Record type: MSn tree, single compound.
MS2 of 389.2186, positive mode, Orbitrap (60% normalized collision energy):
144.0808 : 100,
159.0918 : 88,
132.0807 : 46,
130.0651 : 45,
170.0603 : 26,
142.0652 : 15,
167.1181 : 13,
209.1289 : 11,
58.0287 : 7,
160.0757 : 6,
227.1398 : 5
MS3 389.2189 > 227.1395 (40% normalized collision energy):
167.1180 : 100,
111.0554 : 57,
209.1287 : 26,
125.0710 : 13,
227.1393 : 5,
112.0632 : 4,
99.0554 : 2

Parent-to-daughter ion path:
C20H29N4O4+ -(C9H10N2O)-> C11H19N2O3+
Question: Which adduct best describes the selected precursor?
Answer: [M+H]+
Question: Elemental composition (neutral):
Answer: C20H28N4O4
Question: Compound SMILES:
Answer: CNC(=O)C(Cc1c[nH]c2ccccc12)NC(=O)C(CC(=O)NO)CC(C)C
Question: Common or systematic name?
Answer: Ilomastat
